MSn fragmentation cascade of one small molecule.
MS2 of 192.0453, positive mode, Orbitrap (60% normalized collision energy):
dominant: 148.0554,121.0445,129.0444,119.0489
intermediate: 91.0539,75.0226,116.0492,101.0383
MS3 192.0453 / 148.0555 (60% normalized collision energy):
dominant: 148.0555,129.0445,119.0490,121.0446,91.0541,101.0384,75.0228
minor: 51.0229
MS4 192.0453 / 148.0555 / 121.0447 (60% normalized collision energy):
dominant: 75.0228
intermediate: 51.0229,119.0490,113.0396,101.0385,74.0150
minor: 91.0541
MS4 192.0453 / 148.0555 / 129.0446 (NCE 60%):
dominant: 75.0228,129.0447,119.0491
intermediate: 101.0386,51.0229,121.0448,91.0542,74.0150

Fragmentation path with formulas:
C10H7FNO2+, minus CO2 gives C9H7FN+, minus CHN gives C8H6F+
What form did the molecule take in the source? [M+H]+. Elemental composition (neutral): C10H6FNO2. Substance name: 7-fluoroisoquinoline-8-carboxylic acid. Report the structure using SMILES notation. O=C(O)c1c(F)ccc2ccncc12.
